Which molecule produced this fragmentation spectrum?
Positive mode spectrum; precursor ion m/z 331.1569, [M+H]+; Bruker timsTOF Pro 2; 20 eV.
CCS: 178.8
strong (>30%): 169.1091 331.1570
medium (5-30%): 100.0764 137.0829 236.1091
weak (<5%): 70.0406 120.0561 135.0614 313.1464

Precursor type [M+H]+; M(neutral) = 331.1569 - 1.0073 = 330.1496 Da.
Of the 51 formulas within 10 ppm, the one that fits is C17H19FN4O2 (+1.3 ppm, RDBE 10).
Fragment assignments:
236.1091 C13H15FNO2+, loss of C4H5N3
135.0614 C9H8F+, loss of C8H12N4O2
100.0764 C5H10NO+, loss of C12H10FN3O
These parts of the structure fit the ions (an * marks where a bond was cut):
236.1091 *C(CN(*)C(=O)CC=Cc1ccccc1F)OC
135.0614 *CC=Cc1ccccc1F
100.0764 *C1CC(OC)CN1*
The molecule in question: 4-(2-fluorophenyl)-1-[(2S,4R)-4-methoxy-2-(1H-1,2,4-triazol-5-yl)pyrrolidin-1-yl]but-3-en-1-one (C17H19FN4O2), SMILES COC1CC(c2ncn[nH]2)N(C(=O)CC=Cc2ccccc2F)C1.
